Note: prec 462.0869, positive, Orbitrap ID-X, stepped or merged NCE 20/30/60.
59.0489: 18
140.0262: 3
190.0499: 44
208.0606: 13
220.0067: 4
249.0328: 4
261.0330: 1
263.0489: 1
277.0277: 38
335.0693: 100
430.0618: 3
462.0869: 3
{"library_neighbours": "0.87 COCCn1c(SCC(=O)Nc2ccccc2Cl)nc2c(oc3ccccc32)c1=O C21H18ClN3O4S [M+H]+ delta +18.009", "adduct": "[M+H]+", "candidate_formulas": "C20H17F2N5O2S2 (+1.0 ppm), C21H20ClN3O5S (-3.5 ppm), C14H19F4N5O4S2 (-4.0 ppm); 182 CHNOPSFCl formulas within 5 ppm", "formula": "C21H20ClN3O5S", "fragments": "335.0693 C15H15N2O5S+; 277.0277 C12H9N2O4S+; 249.0328 C11H9N2O3S+; 220.0067 C10H6NO3S+; 59.0489 C3H7O+", "groups": "ester, amide, methoxy, thioether, benzene ring, pyrimidine, aryl chloride", "smiles": "COCCn1c(SCC(=O)Nc2ccccc2Cl)nc2cc(C(=O)OC)ccc2c1=O"}
